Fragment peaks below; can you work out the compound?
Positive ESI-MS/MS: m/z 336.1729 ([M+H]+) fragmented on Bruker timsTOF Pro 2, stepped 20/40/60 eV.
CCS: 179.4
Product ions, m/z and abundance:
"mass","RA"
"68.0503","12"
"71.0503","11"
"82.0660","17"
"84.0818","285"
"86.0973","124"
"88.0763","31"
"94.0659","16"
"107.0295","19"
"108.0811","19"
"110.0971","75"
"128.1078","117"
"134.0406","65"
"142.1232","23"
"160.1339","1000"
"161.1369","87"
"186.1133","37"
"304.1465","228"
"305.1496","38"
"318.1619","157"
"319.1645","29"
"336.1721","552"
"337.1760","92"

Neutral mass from [M+H]+: 336.1729 - 1.0073 = 335.1656 Da.
Mass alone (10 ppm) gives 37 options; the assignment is C17H22FN3O3, error +3.3 ppm, RDBE 8.
Product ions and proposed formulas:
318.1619 C17H21FN3O2+, loss of water (H2O)
304.1465 C16H19FN3O2+, loss of methanol (CH4O)
186.1133 C9H16NO3+, loss of C8H7FN2
160.1339 C8H18NO2+, loss of C9H5FN2O
134.0406 C8H5FN+, loss of C9H18N2O3
128.1078 C7H14NO+, loss of C10H9FN2O2
110.0971 C7H12N+, loss of C10H11FN2O3
86.0973 C5H12N+, loss of C12H11FN2O3
84.0818 C5H10N+, loss of C12H13FN2O3
Which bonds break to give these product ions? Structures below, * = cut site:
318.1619 *C(COC)CN(CC(*)(C)C)C(=O)NCc1ccc(C#N)c(F)c1
304.1465 *CC1CN(C(=O)NCc2ccc(C#N)c(F)c2)CC(C)(C)O1
186.1133 *C(=O)N1CC(COC)OC(C)(C)C1
160.1339 *N1CC(COC)OC(C)(C)C1
It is N-[(4-cyano-3-fluorophenyl)methyl]-6-(methoxymethyl)-2,2-dimethylmorpholine-4-carboxamide, C17H22FN3O3; SMILES string C1C(COC)OC(C)(C)CN1C(=O)NCc1ccc(C#N)c(F)c1.
